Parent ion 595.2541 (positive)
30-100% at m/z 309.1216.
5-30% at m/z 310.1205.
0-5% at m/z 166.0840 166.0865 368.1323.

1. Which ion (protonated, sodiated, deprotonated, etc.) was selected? [2M+Na]+
2. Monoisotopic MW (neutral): 286.1317
3. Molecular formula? C16H18N2O3
4. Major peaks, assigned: 309.1216 C16H18N2NaO3+
5. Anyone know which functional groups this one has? ester, amide, methoxy, benzene ring, indole
6. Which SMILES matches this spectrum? COC(=O)C1(NC(=O)c2cccc3cc[nH]c23)CCCC1
7. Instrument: Bruker timsTOF Pro 2
8. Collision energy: 60 eV
9. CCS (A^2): 236.5
